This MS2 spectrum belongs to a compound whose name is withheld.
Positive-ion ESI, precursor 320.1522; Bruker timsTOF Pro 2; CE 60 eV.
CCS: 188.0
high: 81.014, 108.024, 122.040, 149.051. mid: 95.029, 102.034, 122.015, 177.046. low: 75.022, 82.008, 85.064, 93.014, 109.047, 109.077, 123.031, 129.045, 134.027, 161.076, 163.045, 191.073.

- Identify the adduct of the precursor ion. [M+H]+
- Neutral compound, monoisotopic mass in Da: 319.1445
- Which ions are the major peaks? 122.040 C7H5FN+, 109.047 C7H6F+, 108.024 C6H3FN+, 95.029 C6H4F+, 93.014 C6H2F+, 85.064 C5H9O+, 75.022 C6H3+
- Calculated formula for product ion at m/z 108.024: C6H3FN+
- Characteristic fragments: 109.047 = fluorobenzyl
- Molecular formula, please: C15H18FN5O2
- how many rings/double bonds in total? 9
- Functional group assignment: amide, benzene ring, pyrrolidine, aryl fluoride
- Top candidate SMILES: CCOC1CCN(C(=O)c2ccc(-n3nnnc3C)cc2F)C1
